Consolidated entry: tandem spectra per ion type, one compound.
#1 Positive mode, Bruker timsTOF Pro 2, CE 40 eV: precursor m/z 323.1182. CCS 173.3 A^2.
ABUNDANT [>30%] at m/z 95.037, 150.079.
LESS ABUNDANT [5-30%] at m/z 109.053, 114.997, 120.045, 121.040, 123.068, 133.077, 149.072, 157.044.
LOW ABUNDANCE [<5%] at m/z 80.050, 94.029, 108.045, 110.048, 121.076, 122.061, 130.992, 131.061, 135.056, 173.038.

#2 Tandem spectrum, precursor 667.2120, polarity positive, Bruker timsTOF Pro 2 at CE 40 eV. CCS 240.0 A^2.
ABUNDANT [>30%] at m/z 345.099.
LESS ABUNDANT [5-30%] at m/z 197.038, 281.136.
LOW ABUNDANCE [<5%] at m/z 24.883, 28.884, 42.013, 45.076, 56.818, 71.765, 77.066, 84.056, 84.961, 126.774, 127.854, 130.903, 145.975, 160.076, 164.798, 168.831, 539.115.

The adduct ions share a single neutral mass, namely 322.1109 from 323.1182 as [M+H]+; 322.1114 from 667.2120 as [2M+Na]+.
Formula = C14H18N4O3S
Fragments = from the [M+H]+ precursor, 157.044 C6H9N2OS+, 150.079 C8H10N2O+, 149.072 C8H9N2O+, 121.040 C6H5N2O+, 120.045 C7H6NO+
Smiles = CC1CN(S(=O)(=O)c2cn(C(C)C)cn2)c2cccnc2O1
Name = 4-({3-methyl-1H,2H,3H-pyrido[2,3-b][1,4]oxazin-1-yl}sulfonyl)-1-(propan-2-yl)-1H-imidazole
